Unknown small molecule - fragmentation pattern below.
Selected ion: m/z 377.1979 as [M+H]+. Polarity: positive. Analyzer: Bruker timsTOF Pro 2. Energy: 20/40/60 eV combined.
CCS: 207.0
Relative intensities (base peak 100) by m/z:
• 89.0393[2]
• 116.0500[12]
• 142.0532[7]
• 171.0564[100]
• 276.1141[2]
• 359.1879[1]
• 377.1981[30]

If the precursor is [M+H]+, then M = 377.1979 - 1.0073 = 376.1906 Da.
Within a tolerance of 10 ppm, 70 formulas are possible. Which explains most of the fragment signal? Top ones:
C13H26FN8O2P +1.6 ppm, 100%
C22H24N4O2 +1.9 ppm, 100%
C15H21FN10O +6.0 ppm, 100%
The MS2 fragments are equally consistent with C22H24N4O2 and with C15H21FN10O; C22H24N4O2 is the formula (+1.9 ppm, RDBE 13).
How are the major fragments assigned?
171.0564 C10H7N2O+, loss of C12H18N2O
142.0532 C9H6N2+, loss of C13H19N2O2
116.0500 C8H6N+, loss of C14H19N3O2
Cleaved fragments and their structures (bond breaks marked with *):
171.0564 *C(=O)c1ccn(-c2ccccc2)n1
142.0532 *c1ccn(-c2ccccc2)n1
Hit: N-{4-[(diethylcarbamoyl)methyl]phenyl}-1-phenyl-1H-pyrazole-3-carboxamide, C22H24N4O2, CCN(CC)C(=O)Cc1ccc(NC(=O)c2ccn(-c3ccccc3)n2)cc1
